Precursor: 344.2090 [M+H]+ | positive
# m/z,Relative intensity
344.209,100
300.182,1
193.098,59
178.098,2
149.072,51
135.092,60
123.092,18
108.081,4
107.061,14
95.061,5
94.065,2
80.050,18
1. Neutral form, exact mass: 343.2008
2. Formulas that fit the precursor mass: C12H31Cl2N7 (-0.2 ppm), C9H27FN9O2P (+2.3 ppm), C18H25N5O2 (+2.6 ppm), C11H30FN7S2 (+8.5 ppm), C16H24F3N5 (+9.7 ppm); 28 CHNOPSFCl formulas within 10 ppm
3. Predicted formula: C18H25N5O2
4. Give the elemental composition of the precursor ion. C18H26N5O2+
5. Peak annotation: 193.098 C10H13N2O2+, 149.072 C8H9N2O+, 135.092 C8H11N2+, 123.092 C7H11N2+, 80.050 C5H6N+
6. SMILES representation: N1(C(=O)c2nn(C)c3c2CC(C)OC3C)CCc2c(ncn2CC)C1
7. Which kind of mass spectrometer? Bruker timsTOF Pro 2
8. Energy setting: stepped 20/40/60 eV
9. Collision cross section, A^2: 192.3
